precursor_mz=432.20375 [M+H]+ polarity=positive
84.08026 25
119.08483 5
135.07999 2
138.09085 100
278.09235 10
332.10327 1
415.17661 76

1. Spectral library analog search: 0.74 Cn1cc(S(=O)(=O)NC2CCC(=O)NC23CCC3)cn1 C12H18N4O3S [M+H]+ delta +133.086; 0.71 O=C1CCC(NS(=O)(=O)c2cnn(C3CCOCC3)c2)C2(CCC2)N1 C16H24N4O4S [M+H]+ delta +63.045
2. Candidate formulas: C24H25N5O3 (+1.7 ppm), C20H30FNO8 (+2.2 ppm), C13H33N7O5S2 (-4.6 ppm); 62 CHNOPSFCl formulas within 5 ppm
3. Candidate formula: C24H25N5O3
4. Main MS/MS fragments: 415.17661 C24H23N4O3+; 138.09085 C8H12NO+; 84.08026 C5H10N+
5. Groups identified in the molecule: amide, benzene ring, piperidine, pyrazole
6. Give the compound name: Btk inhibitor 2
7. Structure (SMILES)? c1(C(N)=O)c(-c2ccc(Oc3ccccc3)cc2)nn(C2CCCN(C(=O)C=C)C2)c1N
8. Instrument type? Orbitrap ID-X
9. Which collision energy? NCE 30%
